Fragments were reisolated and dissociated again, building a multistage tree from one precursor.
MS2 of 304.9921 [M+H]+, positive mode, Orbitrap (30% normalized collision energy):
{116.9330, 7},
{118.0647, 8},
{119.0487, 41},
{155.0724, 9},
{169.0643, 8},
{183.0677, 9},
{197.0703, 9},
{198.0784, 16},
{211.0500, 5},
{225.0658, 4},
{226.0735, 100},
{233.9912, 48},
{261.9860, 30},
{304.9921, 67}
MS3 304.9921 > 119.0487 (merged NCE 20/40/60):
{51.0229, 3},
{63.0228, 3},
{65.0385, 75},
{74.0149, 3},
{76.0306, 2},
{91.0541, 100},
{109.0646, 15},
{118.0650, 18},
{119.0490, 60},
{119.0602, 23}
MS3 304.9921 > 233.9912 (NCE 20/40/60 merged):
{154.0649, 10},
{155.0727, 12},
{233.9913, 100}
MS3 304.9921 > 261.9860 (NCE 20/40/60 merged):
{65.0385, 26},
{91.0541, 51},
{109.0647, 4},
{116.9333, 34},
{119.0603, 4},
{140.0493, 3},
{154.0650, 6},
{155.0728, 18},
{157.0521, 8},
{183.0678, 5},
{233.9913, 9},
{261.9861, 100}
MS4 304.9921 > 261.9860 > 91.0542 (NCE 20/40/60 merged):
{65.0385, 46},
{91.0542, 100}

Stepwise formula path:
C13H10BrN2O2+ -(CHNO)-> C12H9BrNO+ -(C5H2BrNO)-> C7H7+
MolecularFormula: C13H9BrN2O2
Elucidated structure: Cc1ccc(-c2nnc(-c3ccc(Br)o3)o2)cc1
